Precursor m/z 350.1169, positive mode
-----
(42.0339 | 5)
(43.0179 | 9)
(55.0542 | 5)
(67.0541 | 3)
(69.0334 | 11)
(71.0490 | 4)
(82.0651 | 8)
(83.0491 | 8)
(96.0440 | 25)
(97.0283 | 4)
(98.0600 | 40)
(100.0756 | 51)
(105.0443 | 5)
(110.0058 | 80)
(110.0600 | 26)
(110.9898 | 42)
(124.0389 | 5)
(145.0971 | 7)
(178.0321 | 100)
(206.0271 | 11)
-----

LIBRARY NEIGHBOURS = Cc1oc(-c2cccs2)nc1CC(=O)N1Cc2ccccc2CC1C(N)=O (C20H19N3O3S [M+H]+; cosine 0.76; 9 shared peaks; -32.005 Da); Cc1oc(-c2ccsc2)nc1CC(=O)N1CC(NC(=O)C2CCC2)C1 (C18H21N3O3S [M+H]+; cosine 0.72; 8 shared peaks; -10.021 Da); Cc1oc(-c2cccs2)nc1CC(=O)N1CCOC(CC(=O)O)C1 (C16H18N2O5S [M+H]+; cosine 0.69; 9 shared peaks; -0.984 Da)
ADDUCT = [M+H]+
FORMULA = C16H19N3O4S
GROUPS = amide; alcohol; piperidine; thiophene
SMILES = O=C(N)C1(O)CCN(C(=O)Cc2nc(-c3cccs3)oc2C)CC1
INSTRUMENT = Orbitrap ID-X
COLLISION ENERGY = 60% (normalized)
